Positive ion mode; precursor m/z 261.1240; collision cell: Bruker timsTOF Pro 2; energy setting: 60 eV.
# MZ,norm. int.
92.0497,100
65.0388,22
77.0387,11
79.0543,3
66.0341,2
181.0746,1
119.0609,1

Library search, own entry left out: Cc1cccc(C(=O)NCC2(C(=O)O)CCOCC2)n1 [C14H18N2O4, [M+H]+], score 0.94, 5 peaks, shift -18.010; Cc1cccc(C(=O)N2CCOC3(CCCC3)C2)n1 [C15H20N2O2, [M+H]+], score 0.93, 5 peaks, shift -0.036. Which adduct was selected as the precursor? [M+H]+. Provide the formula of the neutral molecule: C14H16N2O3. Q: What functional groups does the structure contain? carboxylic acid, amide, pyridine. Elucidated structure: Cc1ccnc(C(=O)NC2CC2C2CC2C(=O)O)c1.
